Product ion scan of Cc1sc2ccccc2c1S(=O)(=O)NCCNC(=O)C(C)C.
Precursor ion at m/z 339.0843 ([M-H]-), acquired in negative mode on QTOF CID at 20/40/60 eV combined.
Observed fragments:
63.963 -- 3.7 <O2S->
77.966 -- 10.6 <NO2S->
78.973 -- 13.6 <HNO2S->
86.061 -- 2.8 <C4H8NO->
91.981 -- 3.3 <CH2NO2S->
126.079 -- 2.5
127.088 -- 24.4 <C6H11N2O->
133.011 -- 2.4 <C8H5S->
146.019 -- 3.5 <C9H6S->
147.027 -- 8.3 <C9H7S->
149.043 -- 29.1 <C9H9S->
162.037 -- 2.6
192.057 -- 6.2 <C6H12N2O3S->
213.004 -- 2.8 <C9H9O2S2->
226.000 -- 48.1 <C9H8NO2S2->
275.122 -- 2.4
339.085 -- 100.0 <C15H19N2O3S2->
Ion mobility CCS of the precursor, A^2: 178.2
